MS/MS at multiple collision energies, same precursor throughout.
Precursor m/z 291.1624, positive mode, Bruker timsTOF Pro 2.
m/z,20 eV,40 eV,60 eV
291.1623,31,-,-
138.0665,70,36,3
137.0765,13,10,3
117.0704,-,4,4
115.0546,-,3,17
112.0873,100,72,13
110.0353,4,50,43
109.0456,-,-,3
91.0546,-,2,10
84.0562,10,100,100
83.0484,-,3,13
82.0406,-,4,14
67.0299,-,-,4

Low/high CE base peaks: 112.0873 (C5H10N3+) / 84.0562 (C3H6N3+).
{"adduct": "[M+H]+", "fragments": "138.0665 C6H8N3O+; 137.0765 C9H10F+; 115.0546 C9H7+; 112.0873 C5H10N3+; 110.0353 C4H4N3O+; 84.0562 C3H6N3+", "formula": "C15H19FN4O", "smiles": "CCn1nccc1NC(=O)NC(C)c1ccc(C)c(F)c1", "name": "3-(1-ethyl-1H-pyrazol-5-yl)-1-[(1R)-1-(3-fluoro-4-methylphenyl)ethyl]urea"}
